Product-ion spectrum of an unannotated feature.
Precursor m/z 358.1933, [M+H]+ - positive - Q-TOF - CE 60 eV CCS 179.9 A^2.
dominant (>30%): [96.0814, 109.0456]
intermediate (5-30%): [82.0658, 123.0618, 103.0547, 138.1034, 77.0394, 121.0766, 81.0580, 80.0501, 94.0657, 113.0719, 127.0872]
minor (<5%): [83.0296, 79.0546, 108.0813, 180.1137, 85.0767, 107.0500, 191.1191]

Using [M+H]+, the arithmetic 358.1933 - 1.0073 gives 357.1860 Da for M.
A 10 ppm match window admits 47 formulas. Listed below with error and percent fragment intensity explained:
C13H24FN9S +0.2 ppm, 100%
C17H25F2N3O3 -1.0 ppm, 100%
C20H24FN3O2 +2.2 ppm, 100%
C15H22F3N7 -8.0 ppm, 100%
Tie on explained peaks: C20H24FN3O2 vs C15H22F3N7. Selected C20H24FN3O2 at +2.2 ppm, RDBE 10.
My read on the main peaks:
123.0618 C8H8F+, loss of C12H17N3O2
113.0719 C5H9N2O+, loss of C15H16FNO
109.0456 C7H6F+, loss of C13H19N3O2; fluorobenzyl
103.0547 C8H7+, loss of C12H18FN3O2
96.0814 C6H10N+, loss of C14H15FN2O2
82.0658 C5H8N+, loss of C15H17FN2O2
81.0580 C5H7N+, loss of C15H18FN2O2
The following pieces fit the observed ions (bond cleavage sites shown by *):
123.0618 *CCc1ccc(F)cc1
113.0719 *c1nnc(C(C)C)o1
109.0456 *Cc1ccc(F)cc1
103.0547 *CCc1ccc(*)cc1
Our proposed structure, CC(C)c1nnc(C23CCC2CCN3C(=O)CCc2ccc(F)cc2)o1, matches the formula C20H24FN3O2.
